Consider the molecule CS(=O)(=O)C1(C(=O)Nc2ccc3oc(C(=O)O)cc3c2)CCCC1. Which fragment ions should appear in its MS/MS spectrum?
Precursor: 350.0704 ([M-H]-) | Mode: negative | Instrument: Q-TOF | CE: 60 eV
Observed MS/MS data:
# Mid-size peaks (5-30%)
226.087 198.055 132.045 132.024 115.018 63.963
# Big peaks (>30%)
183.081 181.066 180.058 158.025 131.037 78.986
Collision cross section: 182.5
